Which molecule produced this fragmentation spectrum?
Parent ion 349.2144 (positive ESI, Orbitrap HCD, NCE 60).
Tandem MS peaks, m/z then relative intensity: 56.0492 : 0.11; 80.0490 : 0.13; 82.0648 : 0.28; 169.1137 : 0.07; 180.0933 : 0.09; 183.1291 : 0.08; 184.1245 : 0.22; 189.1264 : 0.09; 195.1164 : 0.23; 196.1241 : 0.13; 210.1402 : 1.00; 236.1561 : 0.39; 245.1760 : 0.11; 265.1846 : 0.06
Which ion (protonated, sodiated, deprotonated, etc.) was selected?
[M+H]+
Anyone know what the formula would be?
C17H25FN6O
Which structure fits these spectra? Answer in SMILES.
C1CN(Cc2noc(C)n2)CCN1c1nc(C(C)(C)C)nc(C)c1F
